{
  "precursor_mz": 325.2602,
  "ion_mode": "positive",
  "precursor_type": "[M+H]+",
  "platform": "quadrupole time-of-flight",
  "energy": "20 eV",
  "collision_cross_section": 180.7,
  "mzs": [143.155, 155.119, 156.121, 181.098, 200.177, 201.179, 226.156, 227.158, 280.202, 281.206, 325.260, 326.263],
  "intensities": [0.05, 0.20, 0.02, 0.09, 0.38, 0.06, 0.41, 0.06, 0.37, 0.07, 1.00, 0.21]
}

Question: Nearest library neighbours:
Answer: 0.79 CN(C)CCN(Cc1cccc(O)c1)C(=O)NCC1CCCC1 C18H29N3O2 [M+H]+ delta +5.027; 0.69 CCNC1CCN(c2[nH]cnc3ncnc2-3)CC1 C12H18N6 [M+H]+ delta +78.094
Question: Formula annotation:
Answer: C17H32N4O2
Question: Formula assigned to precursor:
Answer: C17H33N4O2+
Question: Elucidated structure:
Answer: CN(C)CC1CCCCN1C(=O)CNC(=O)NC1CCCCC1
